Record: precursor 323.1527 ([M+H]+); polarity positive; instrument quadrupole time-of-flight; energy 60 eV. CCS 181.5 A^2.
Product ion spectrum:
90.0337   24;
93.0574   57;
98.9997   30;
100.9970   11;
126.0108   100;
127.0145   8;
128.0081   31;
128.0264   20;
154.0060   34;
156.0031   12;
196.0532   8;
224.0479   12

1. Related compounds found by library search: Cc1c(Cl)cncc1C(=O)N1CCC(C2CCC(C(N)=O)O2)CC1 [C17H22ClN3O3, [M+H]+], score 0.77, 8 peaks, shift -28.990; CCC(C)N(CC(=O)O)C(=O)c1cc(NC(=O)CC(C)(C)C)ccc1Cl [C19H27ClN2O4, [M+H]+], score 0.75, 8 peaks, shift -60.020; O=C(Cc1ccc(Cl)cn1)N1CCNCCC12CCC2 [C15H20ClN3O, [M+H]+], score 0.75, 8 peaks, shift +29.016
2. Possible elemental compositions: C17H23ClN2O2 (+1.9 ppm), C9H21F3N4O5 (-3.0 ppm), C15H19FN4O3 (+4.1 ppm); 38 CHNOPSFCl formulas within 10 ppm
3. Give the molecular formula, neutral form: C17H23ClN2O2
4. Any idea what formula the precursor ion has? C17H24ClN2O2+
5. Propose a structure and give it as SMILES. CCCC(=O)Nc1ccc(Cl)c(C(=O)NC2CCCCC2)c1
6. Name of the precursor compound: 5-butanamido-2-chloro-N-cyclohexylbenzamide
